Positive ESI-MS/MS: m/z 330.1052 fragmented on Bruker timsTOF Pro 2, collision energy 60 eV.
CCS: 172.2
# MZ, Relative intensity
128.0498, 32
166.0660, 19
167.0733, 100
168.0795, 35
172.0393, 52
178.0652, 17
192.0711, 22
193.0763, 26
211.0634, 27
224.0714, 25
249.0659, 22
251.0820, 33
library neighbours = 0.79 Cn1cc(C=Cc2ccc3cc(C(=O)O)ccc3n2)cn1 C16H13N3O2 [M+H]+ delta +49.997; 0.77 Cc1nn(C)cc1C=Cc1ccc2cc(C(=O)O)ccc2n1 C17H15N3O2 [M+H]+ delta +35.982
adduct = [M+H]+
candidate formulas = C12H25ClNO3PS (-0.6 ppm), C11H21ClFN3O3S (+0.9 ppm), C17H13F2N3O2 (+1.0 ppm), C20H12FN3O (+4.5 ppm), C9H18ClF2N7S (-6.6 ppm); 64 CHNOPSFCl formulas within 10 ppm
formula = C17H13F2N3O2
fragments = 249.0659 C15H9N2O2+, 172.0393 C10H6NO2+, 128.0498 C9H6N+
smiles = O=C(O)c1ccc2nc(C=Cc3cnn(CC(F)F)c3)ccc2c1
name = 2-{2-[1-(2,2-difluoroethyl)-1H-pyrazol-4-yl]ethenyl}quinoline-6-carboxylic acid
